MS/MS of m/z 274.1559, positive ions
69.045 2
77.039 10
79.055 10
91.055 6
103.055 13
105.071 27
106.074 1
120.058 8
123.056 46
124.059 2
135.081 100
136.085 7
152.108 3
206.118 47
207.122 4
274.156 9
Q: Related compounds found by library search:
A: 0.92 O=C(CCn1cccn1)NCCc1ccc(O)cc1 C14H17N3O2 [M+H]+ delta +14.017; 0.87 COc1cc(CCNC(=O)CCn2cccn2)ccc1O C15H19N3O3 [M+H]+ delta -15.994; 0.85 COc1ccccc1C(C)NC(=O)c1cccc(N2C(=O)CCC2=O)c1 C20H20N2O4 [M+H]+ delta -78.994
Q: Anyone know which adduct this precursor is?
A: [M+H]+
Q: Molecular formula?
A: C15H19N3O2
Q: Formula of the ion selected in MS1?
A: C15H20N3O2+
Q: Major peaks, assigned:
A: 206.118 C12H16NO2+; 135.081 C9H11O+; 123.056 C6H7N2O+; 120.058 C6H6N3+; 105.071 C8H9+; 103.055 C8H7+; 79.055 C6H7+; 77.039 C6H5+
Q: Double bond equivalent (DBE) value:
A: 8
Q: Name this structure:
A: N-[2-(4-methoxyphenyl)ethyl]-3-(1H-pyrazol-1-yl)propanamide
Q: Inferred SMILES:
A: C(Cn1cccn1)C(=O)NCCc1ccc(OC)cc1
Q: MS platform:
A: Bruker timsTOF Pro 2
Q: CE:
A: 20/40/60 eV combined
Q: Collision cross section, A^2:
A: 161.5
